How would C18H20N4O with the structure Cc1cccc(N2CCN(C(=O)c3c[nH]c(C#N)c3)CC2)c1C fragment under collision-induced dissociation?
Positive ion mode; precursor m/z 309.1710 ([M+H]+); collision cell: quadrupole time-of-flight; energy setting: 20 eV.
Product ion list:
MZ <- c(119.0240, 148.1126, 162.0667, 188.0825, 189.1386, 191.1545, 242.0953, 266.1292, 309.1713)
int <- c(33, 3, 6, 22, 4, 100, 3, 21, 84)
ion <- c("C6H3N2O+", "C10H14N+", "C8H8N3O+", "C10H10N3O+", "C12H17N2+", "C12H19N2+", NA, "C16H16N3O+", "C18H21N4O+")
